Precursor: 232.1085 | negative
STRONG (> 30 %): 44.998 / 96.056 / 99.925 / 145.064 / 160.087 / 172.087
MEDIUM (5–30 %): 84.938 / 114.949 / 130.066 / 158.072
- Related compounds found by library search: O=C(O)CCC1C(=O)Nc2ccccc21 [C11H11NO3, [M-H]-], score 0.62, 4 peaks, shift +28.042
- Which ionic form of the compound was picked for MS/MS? [M-H]-
- How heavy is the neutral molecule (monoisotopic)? 233.1164
- what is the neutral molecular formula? C12H15N3O2
- Annotated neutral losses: C2H4O2 (acetic acid) to 172.087
- Annotation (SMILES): Cc1cc2nc(C)c(CCC(=O)O)c(C)n2n1
- Which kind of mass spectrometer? Orbitrap ID-X
- Energy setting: NCE 60%
